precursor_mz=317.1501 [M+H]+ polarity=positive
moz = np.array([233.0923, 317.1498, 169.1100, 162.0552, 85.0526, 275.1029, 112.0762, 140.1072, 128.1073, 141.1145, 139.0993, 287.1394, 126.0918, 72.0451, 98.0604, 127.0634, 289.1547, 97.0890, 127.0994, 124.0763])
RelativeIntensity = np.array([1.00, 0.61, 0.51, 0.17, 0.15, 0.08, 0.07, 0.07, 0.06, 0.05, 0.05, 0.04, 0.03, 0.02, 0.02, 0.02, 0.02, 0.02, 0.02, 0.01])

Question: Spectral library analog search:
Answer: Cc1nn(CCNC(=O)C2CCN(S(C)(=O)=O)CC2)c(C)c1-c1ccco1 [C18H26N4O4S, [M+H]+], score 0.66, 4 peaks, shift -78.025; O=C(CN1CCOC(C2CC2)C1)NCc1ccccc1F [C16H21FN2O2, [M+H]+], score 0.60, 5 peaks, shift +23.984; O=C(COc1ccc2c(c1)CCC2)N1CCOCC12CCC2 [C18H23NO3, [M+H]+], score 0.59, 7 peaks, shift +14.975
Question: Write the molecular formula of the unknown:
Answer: C17H20N2O4
Question: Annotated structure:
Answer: COc1cc(OCC(=O)N2CCOCC2C2CC2)ccc1C#N
Question: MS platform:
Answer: Bruker timsTOF Pro 2
Question: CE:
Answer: 20 eV
Question: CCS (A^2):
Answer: 184.3
